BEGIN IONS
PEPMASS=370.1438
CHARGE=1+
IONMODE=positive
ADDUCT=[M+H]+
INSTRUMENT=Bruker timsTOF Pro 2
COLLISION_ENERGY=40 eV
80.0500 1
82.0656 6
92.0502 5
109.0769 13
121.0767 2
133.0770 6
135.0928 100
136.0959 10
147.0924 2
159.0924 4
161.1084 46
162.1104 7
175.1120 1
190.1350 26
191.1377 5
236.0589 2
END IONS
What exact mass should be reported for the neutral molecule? 369.1356
Which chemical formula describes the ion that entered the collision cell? C19H21ClN5O+
Main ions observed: 109.0769 C6H9N2+; 92.0502 C6H6N+; 82.0656 C5H8N+
m/z 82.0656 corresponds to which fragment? C5H8N+
Name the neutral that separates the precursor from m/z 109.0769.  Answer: C13H12ClN3O
What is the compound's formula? C19H20ClN5O
What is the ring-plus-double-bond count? 12
Substructure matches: tertiary amine; aniline nitrogen; benzene ring; pyridine; piperazine; pyrimidine; aryl chloride
Identity: 6-chloro-2-{[4-(4-methylpyridin-2-yl)piperazin-1-yl]methyl}-3,4-dihydroquinazolin-4-one
Translate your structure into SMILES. C1CN(c2cc(C)ccn2)CCN1Cc1nc2ccc(Cl)cc2c(=O)[nH]1
